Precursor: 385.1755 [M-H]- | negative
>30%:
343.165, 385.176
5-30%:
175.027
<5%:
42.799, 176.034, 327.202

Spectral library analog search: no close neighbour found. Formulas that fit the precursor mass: C14H23FN8O4 (+0.4 ppm), C21H26N2O5 (-3.6 ppm), C15H24F2N8S (+3.9 ppm), C20H32FO2PS (-4.4 ppm); 44 CHNOPSFCl formulas within 5 ppm. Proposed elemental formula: C21H26N2O5. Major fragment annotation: 343.165 C19H23N2O4-; 175.027 C9H5NO3-. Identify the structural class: Organoheterocyclic compounds > Benzoxazines > Benzoxazinones. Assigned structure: COc1ccc(CC(C)(C)NCC(O)c2cc(O)cc3c2OCC(=O)N3)cc1. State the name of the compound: Olodaterol. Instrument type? Orbitrap ID-X. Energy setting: 20% (normalized).
